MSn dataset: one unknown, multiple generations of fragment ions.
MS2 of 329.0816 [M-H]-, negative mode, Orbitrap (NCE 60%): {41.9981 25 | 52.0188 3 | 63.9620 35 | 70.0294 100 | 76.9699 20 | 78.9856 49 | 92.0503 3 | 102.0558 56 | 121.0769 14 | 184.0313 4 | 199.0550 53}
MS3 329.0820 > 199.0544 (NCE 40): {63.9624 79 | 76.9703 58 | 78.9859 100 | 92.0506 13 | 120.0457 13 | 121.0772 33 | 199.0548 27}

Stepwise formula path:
C13H17N2O6S- -(C5H6O4)-> C8H11N2O2S-
- What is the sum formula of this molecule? C13H18N2O6S
- Structure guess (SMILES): COC(C)(C(=O)O)C(=O)NCc1ccccc1NS(C)(=O)=O
